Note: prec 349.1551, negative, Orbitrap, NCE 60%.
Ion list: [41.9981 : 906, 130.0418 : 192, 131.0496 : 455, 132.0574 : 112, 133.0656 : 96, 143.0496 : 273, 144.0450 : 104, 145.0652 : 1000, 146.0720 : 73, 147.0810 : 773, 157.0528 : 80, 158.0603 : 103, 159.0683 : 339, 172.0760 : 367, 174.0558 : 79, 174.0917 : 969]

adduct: [M-H]-
formula: C21H22N2O3
smiles: NC(=O)c1ccccc1CCC(=O)N1Cc2ccc(O)cc2C2(CC2)C1
